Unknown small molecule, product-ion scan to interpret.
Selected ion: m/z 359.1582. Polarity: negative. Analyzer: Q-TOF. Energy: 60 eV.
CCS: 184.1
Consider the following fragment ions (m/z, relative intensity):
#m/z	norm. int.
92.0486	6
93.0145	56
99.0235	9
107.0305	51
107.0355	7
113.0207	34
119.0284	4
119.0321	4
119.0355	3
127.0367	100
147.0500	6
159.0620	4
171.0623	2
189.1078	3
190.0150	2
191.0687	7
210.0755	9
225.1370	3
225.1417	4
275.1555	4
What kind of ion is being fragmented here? [M-H]-. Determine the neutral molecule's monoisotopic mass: 360.1649. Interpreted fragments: 127.0367 C7H5F2-; 107.0305 C7H4F-; 93.0145 C6H2F-. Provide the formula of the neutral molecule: C20H22F2N2O2. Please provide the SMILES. O=C(O)c1cccnc1CN1CCC(CCc2ccc(F)cc2F)CC1.
